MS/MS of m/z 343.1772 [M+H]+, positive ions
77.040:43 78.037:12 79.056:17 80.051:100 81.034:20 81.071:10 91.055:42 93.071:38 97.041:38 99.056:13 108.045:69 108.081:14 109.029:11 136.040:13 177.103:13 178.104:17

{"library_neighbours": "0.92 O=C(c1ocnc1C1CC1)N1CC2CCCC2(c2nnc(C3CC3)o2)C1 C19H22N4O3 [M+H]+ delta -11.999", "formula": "C18H22N4O3", "fragments": "108.081 C7H10N+; 108.045 C6H6NO+; 99.056 C4H7N2O+; 97.041 C4H5N2O+; 93.071 C7H9+; 91.055 C7H7+; 80.051 C5H6N+; 79.056 C6H7+", "smiles": "CCc1nnc(C23CCCC2CN(C(=O)c2ocnc2C2CC2)C3)o1", "instrument": "Bruker timsTOF Pro 2", "collision_energy": "60 eV", "ccs": "182.3"}
